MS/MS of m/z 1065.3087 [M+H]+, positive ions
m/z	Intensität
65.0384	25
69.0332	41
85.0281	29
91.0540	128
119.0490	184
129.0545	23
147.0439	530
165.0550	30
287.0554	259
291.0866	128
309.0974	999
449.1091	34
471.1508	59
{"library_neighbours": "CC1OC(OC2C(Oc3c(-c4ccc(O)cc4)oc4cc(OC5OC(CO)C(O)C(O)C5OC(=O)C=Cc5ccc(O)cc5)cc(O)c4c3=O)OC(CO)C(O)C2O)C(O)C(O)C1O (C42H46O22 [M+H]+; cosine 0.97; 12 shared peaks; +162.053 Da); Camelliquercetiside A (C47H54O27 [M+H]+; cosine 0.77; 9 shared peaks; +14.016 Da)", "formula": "C48H56O27", "groups": "ester; phenol; alcohol; glycoside; benzene ring", "smiles": "CC1OC(OC2C(Oc3c(-c4ccc(O)cc4)oc4cc(OC5OC(CO)C(O)C(OC6OC(CO)C(O)C(O)C6O)C5OC(=O)C=Cc5ccc(O)cc5)cc(O)c4c3=O)OC(CO)C(O)C2O)C(O)C(O)C1O", "reported_from": "Allium ursinum", "instrument": "Orbitrap ID-X", "collision_energy": "stepped or merged NCE 15/20/60"}
